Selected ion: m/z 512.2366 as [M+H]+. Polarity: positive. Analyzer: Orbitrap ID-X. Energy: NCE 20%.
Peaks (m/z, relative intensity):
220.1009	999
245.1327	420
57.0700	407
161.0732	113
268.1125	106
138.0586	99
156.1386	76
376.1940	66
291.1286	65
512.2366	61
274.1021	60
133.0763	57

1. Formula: C23H37N5O4S2
2. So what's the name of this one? Litronesib
3. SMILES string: O=C(N1N=C(NC(=O)C(C)(C)C)SC1(CNS(=O)(=O)CCNCC)c1ccccc1)C(C)(C)C
